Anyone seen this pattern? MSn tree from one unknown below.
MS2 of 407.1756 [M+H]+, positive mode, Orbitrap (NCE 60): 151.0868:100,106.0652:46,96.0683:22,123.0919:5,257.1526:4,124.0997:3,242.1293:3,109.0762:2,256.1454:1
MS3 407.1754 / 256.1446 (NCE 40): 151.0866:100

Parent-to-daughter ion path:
C19H27N4O4S+, minus C4H9NO3S gives C15H18N3O+
1. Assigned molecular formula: C19H26N4O4S
2. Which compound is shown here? 1-methyl-N-{4-[(4-morpholinylsulfonyl)methyl]phenyl}-3-propyl-1H-pyrazole-5-carboxamide
3. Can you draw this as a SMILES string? CCCc1cc(C(=O)Nc2ccc(CS(=O)(=O)N3CCOCC3)cc2)n(C)n1
